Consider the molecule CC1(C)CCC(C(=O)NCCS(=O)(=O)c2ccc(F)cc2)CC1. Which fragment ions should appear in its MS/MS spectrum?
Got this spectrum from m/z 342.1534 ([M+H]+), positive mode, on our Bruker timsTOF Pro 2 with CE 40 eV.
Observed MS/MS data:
69.070 999 C5H9+
95.029 26 C6H4F+
111.117 921 C8H15+
158.992 164 C6H4FO2S+
187.022 42 C8H8FO2S+
204.049 351 C8H11FNO2S+
206.046 27
